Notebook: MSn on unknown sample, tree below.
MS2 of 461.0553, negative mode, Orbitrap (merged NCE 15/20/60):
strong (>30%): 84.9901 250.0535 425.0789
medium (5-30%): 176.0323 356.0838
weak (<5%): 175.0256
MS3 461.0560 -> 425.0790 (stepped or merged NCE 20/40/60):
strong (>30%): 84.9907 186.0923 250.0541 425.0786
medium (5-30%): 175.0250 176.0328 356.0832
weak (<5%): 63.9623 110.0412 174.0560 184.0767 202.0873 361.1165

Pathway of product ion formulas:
C19H17ClF3N2O4S- -(ClH)-> C19H16F3N2O4S-
Question: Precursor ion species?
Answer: [M+Cl]-
Question: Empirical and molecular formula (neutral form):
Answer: C19H17F3N2O4S
Question: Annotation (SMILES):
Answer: c1(S(=O)(=O)Nc2ccc(OC(F)(F)F)cc2)cc2c3c(c1)CCC(=O)N3CCC2
